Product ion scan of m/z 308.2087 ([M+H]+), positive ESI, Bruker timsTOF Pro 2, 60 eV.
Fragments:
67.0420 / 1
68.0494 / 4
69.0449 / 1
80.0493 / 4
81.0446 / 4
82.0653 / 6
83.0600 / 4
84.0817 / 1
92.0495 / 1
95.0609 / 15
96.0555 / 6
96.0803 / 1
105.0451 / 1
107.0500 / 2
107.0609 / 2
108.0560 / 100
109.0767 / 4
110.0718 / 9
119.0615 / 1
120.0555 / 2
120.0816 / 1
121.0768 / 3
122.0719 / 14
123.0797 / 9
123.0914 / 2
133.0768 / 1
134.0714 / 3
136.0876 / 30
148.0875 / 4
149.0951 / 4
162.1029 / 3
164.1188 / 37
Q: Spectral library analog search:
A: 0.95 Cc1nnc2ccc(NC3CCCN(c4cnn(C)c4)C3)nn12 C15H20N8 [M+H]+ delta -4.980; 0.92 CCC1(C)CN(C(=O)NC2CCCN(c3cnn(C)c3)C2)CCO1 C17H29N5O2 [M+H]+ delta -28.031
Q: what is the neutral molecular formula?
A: C15H25N5O2
Q: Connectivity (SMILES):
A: Cn1cc(N2CCCC(NC(=O)NCC(O)C3CC3)C2)cn1
Q: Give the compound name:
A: 3-(2-cyclopropyl-2-hydroxyethyl)-1-[1-(1-methyl-1H-pyrazol-4-yl)piperidin-3-yl]urea
